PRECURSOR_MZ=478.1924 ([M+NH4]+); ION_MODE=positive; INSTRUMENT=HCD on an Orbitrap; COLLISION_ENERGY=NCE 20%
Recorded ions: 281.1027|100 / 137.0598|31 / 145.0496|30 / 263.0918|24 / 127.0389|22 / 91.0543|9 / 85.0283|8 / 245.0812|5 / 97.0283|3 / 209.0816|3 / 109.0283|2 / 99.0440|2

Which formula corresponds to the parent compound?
C20H28O12
Which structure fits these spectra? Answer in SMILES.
C1(COC(=O)Cc2ccccc2)OC(OC2OC(CO)C(O)C(O)C2O)C(O)C(O)C1O
